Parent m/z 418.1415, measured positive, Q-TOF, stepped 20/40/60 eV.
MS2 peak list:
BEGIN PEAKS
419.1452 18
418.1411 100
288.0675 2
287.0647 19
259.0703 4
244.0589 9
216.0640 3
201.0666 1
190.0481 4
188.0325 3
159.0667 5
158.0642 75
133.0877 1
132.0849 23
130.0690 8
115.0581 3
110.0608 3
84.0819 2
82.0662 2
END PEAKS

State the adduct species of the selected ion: [M+H]+. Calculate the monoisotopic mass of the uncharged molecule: 417.1334. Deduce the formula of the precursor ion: C18H23F3N3O3S+. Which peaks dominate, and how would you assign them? 190.0481 C8H7F3NO+; 132.0849 C6H14NS+; 130.0690 C6H12NS+. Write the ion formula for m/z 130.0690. C6H12NS+. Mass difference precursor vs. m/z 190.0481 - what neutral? C10H16N2O2S. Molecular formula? C18H22F3N3O3S. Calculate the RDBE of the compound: 8. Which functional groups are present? lactam; urea; thioether; benzene ring; pyrrolidine; trifluoromethyl. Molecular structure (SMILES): CSCC1CCN(C(=O)NC2CCN(c3cccc(OC(F)(F)F)c3)C2=O)C1.
